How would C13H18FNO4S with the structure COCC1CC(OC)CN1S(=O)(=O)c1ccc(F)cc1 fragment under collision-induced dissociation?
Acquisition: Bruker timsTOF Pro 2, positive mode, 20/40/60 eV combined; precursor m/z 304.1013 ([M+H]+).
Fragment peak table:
95.0303 446
98.0611 411
112.0766 107
113.0846 999
128.0713 90
158.9921 177
240.0498 237
272.0762 359
